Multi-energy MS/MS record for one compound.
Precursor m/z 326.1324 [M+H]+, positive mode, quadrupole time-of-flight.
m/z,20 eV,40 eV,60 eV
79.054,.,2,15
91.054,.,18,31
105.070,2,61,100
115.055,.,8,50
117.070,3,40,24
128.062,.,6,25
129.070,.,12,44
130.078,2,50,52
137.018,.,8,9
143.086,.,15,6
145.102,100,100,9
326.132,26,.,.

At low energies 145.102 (C11H13+) dominates the spectrum; 105.070 (C8H9+) does so at high energies.
Q: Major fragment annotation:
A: 145.102 C11H13+; 143.086 C11H11+; 130.078 C10H10+; 129.070 C10H9+; 128.062 C10H8+; 117.070 C9H9+; 115.055 C9H7+; 105.070 C8H9+
Q: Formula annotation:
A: C18H19N3OS
Q: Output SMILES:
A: Cc1ccccc1C(NC(=O)Cc1cn2ccsc2n1)C1CC1
